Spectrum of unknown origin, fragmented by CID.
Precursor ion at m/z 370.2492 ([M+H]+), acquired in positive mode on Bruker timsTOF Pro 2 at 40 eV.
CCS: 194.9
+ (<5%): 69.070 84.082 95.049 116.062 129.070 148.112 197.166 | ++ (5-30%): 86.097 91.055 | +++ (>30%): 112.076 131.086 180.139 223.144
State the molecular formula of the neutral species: C22H31N3O2
Elucidated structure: O=C(NC1CCC(C(=O)N2CCCCC2)C1)NC1CCC1c1ccccc1
